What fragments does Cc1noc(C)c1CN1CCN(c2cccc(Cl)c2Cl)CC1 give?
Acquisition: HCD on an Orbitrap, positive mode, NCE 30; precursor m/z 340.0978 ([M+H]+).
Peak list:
68.0490 | 31 "C4H6N+" / 110.0596 | 100 "C6H8NO+" / 229.0295 | 6 "C10H11Cl2N2+" / 231.0451 | 25 "C10H13Cl2N2+"
